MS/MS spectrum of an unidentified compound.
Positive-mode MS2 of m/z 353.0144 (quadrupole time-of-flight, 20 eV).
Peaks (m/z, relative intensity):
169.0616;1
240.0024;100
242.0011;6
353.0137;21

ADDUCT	[M+H]+
NEUTRAL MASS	352.0059
PRECURSOR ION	C14H14BrN2O4+
FRAGMENTS	240.0024 C10H11BrNO+
FORMULA	C14H13BrN2O4
RDBE	9
SMILES	O=C(O)c1coc(CN2CCOc3ccc(Br)cc3C2)n1
NAME	2-[(7-bromo-2,3,4,5-tetrahydro-1,4-benzoxazepin-4-yl)methyl]-1,3-oxazole-4-carboxylic acid
